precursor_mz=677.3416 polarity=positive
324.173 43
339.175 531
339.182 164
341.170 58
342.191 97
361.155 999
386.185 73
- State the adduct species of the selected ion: [2M+H]+
- What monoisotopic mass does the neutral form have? 338.1664
- Suggest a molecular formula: C17H26N2O3S
- Determine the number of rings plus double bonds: 6
- Which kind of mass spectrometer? Bruker timsTOF Pro 2
- Collision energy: 20/40/60 eV combined
- CCS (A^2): 245.4
